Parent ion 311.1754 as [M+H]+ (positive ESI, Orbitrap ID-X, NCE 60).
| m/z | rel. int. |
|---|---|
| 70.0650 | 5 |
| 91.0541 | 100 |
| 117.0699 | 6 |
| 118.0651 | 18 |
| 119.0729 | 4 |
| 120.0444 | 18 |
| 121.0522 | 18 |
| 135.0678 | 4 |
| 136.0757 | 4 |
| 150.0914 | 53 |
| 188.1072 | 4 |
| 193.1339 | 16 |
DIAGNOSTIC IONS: 91.0541 = benzyl/tropylium
FORMULA: C19H22N2O2
NAME: PTGR2-IN-1
SMILES: COc1ccccc1N1CCN(C(=O)Cc2ccccc2)CC1
